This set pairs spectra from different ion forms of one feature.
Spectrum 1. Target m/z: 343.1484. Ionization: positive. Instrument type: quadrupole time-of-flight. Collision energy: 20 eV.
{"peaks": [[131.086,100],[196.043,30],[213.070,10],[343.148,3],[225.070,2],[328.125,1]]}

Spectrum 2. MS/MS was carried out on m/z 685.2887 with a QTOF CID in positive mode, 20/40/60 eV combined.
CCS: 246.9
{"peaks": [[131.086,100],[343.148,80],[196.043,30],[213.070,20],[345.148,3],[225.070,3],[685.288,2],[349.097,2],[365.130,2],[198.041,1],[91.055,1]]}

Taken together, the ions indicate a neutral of 342.1411 from 343.1484 as [M+H]+; 342.1407 from 685.2887 as [2M+H]+.
formula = C19H22N2O2S
fragments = from the [2M+H]+ precursor, 196.043 C9H10NO2S+; 131.086 C10H11+
smiles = c1(CNC(=O)NCc2ccc(S(C)=O)cc2)ccc2c(c1)CCC2
